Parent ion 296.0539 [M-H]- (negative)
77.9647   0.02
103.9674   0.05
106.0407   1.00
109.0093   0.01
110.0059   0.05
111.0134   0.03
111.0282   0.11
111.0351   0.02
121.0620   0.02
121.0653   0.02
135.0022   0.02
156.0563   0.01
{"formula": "C12H15N3O2S2", "groups": "sulfonamide, thiophene, pyrimidine", "smiles": "CCc1ccc(S(=O)(=O)Nc2nc(C)cc(C)n2)s1", "instrument": "Bruker timsTOF Pro 2", "collision_energy": "60 eV", "ccs": "168.9"}
